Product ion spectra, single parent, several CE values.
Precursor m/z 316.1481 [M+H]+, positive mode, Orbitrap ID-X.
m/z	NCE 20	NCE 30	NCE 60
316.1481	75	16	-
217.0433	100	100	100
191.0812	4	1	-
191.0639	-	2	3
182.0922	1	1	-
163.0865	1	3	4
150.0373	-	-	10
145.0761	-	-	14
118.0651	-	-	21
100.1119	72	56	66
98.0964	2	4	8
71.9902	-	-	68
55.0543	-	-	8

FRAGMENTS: 217.0433 C11H9N2OS+; 100.1119 C6H14N+
FORMULA: C17H21N3OS
SMILES: Cc1ccc(-c2nsc(C(=O)N3CCCC(C)C3)c2N)cc1
